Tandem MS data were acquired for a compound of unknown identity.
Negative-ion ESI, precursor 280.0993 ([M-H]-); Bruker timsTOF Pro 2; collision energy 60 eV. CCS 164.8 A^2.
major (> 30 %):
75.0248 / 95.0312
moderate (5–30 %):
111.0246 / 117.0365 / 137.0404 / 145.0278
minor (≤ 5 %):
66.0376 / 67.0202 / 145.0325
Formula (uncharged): C14H16FNO4
Write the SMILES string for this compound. COc1cccc(F)c1C(C)NC(=O)C1CC1C(=O)O
